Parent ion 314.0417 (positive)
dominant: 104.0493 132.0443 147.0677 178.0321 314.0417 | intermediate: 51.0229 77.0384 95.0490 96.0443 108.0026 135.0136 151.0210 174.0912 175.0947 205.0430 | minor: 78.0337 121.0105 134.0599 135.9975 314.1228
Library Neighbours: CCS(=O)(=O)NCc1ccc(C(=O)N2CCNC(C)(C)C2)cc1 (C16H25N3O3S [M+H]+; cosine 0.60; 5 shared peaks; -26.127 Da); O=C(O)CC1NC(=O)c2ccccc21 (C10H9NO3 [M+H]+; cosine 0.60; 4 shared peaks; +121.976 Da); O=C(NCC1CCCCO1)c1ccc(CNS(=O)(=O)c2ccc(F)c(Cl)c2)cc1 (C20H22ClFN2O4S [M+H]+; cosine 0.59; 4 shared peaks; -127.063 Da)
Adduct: [M+H]+
Neutral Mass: 313.0344
Candidate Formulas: C15H11N3OS2 (+0.2 ppm), C7H13ClFN7S2 (-0.7 ppm), C6H11F4N3O5S (-3.6 ppm), C9H14Cl2FN5S (+4.2 ppm), C10H11F4N3S2 (+4.4 ppm); 34 CHNOPSFCl formulas within 5 ppm
Formula: C15H11N3OS2
Diagnostic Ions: 77.0384 = phenyl
Groups: methoxy; benzene ring; thiophene; imidazole
Smiles: c1cc(OC)cc(-c2cn3nc(-c4cccs4)sc3n2)c1
Instrument: Orbitrap ID-X, MSn scans merged into one pseudo-MS2
Collision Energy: stepped or merged NCE 20/40/45/60
